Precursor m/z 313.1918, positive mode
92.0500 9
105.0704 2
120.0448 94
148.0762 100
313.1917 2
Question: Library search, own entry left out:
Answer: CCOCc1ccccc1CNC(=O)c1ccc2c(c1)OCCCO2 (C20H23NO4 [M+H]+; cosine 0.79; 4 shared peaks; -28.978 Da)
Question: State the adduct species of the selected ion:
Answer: [M+H]+
Question: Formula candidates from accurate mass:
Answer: C16H25FN2O3 (-1.3 ppm), C19H24N2O2 (+2.4 ppm), C15H30ClFO3 (-7.1 ppm); 26 CHNOPSFCl formulas within 10 ppm
Question: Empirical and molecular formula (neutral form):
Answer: C19H24N2O2
Question: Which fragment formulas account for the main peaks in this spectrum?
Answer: 148.0762 C9H10NO+, 120.0448 C7H6NO+, 92.0500 C6H6N+
Question: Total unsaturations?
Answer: 9
Question: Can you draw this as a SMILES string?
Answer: Cc1cccc(CC(CO)NC(=O)c2cc[nH]c2C2CCC2)c1
Question: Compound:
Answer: 2-cyclobutyl-N-[1-hydroxy-3-(3-methylphenyl)propan-2-yl]-1H-pyrrole-3-carboxamide
Question: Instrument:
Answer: Bruker timsTOF Pro 2
Question: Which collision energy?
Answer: stepped 20/40/60 eV
Question: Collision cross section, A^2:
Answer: 177.3
